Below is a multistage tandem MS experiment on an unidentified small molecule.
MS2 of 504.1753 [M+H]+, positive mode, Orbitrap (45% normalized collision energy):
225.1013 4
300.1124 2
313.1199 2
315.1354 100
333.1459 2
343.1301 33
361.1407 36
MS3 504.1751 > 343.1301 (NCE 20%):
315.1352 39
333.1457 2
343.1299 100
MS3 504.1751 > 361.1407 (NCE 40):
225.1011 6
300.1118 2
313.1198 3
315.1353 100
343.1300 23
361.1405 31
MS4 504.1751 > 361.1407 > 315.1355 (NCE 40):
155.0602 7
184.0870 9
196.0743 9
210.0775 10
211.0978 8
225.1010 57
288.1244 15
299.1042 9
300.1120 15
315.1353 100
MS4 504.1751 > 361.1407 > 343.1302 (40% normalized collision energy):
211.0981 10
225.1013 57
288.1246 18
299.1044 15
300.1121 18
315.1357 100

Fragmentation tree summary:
C26H21F3N7O+ -(C7H6F3N)-> C19H15N6O+
{"formula": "C26H20F3N7O", "name": "NVP-BHG712", "smiles": "c1(C)ccc(C(=O)Nc2cccc(C(F)(F)F)c2)cc1Nc1nc(-c2cccnc2)nc2c1cnn2C"}
